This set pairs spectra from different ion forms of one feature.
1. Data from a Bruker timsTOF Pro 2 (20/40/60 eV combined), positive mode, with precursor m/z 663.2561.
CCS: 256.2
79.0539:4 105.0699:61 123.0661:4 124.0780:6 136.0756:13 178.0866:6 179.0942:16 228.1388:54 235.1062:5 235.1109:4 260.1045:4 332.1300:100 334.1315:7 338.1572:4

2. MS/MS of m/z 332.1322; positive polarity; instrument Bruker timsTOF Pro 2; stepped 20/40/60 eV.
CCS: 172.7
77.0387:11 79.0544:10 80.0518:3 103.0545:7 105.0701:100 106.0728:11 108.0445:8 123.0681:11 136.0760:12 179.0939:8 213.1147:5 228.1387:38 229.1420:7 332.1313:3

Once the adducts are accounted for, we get 331.1244 from 663.2561 as [2M+H]+, 331.1249 from 332.1322 as [M+H]+.
formula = C18H21NO3S
fragments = from the [M+H]+ precursor, 136.0760 C8H10NO+, 123.0681 C7H9NO+, 105.0701 C8H9+, 79.0544 C6H7+, 77.0387 C6H5+
smiles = S(=O)(Cc1cccc(C)c1)C(C)C(=O)Nc1ccccc1OC
